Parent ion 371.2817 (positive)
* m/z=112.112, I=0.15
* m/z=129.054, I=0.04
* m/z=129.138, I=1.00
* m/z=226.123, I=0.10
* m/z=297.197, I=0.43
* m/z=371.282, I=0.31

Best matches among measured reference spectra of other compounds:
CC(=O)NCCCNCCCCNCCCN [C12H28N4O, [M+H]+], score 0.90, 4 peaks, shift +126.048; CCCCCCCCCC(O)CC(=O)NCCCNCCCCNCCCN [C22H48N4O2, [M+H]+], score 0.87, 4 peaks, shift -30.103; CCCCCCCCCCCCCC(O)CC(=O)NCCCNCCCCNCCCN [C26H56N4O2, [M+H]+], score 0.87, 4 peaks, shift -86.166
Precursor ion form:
[M+H]+
Formulas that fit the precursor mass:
C14H36ClFN8 (+2.4 ppm), C16H36F2N4O3 (-3.0 ppm), C22H34N4O (+3.1 ppm), C12H32F2N10O (+4.2 ppm); 9 CHNOPSFCl formulas within 5 ppm
Candidate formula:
C22H34N4O
Identify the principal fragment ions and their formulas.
297.197 C19H25N2O+; 226.123 C15H16NO+; 129.138 C7H17N2+; 112.112 C7H14N+
Predicted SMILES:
NCCCNCCCCNCCCNC(=O)Cc1cccc2ccccc12
Name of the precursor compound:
Naspm
Instrument:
Orbitrap ID-X
Collision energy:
NCE 20
